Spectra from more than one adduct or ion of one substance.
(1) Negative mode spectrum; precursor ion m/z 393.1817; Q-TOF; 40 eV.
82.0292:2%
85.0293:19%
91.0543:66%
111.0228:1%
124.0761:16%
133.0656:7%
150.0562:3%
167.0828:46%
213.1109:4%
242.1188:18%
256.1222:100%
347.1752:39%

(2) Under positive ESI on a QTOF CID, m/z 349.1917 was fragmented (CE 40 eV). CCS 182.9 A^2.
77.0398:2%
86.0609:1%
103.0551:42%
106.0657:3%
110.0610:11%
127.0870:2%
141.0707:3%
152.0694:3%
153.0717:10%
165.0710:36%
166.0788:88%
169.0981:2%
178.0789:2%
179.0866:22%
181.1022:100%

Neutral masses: 348.1835 from 393.1817 as [M+HCOO]-; 348.1844 from 349.1917 as [M+H]+.
Formula	C22H24N2O2
Fragments	from the [M+H]+ precursor, 181.1022 C14H13+, 179.0866 C14H11+, 110.0610 C6H8NO+, 103.0551 C8H7+
Smiles	Cc1noc(C)c1CCC(=O)NC(Cc1ccccc1)c1ccccc1
